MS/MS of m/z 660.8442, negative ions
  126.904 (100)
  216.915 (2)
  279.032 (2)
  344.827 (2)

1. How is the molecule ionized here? [M-H]-
2. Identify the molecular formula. C22H14Cl2I2N2O2
3. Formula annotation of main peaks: 126.904 I-
4. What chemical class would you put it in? Benzenoids > Benzene and substituted derivatives > Diphenylacetonitriles
5. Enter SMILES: Cc1cc(C(C#N)c2ccc(Cl)cc2)c(Cl)cc1NC(=O)c1cc(I)cc(I)c1O
6. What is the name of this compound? Closantel
7. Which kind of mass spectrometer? Orbitrap ID-X
8. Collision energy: NCE 60%
